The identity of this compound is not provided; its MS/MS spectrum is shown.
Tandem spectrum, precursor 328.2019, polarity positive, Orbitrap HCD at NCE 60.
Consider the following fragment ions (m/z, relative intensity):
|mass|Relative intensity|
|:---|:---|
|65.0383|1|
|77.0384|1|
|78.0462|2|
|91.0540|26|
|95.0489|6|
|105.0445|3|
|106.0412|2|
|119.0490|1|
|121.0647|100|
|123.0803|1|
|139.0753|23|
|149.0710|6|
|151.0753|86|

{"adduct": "[M+H]+", "neutral_mass": "327.1947", "precursor_ion": "C19H26N3O2+", "diagnostic_ions": "121.0647 = methoxybenzyl, 91.0540 = benzyl/tropylium", "formula": "C19H25N3O2", "rdbe": "9", "smiles": "COc1ccc(CN2CCN(Cc3ccncc3)CC2)c(OC)c1"}
